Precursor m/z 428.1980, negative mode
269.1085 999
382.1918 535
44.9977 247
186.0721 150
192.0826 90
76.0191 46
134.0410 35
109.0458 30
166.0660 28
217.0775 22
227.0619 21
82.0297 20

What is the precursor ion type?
[M+HCOO]-
What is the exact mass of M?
383.2009
Empirical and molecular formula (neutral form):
C22H26FN3O2
Can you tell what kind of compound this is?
Phenylpyridines
Deduced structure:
Cc1c(F)cc(C(=O)NC2CC2)cc1-c1ccc(C(=O)NCC(C)(C)C)cn1
Identified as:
Losmapimod
Which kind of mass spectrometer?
Orbitrap ID-X, MSn scans merged into one pseudo-MS2
Collision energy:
stepped or merged NCE 15/20/40/60
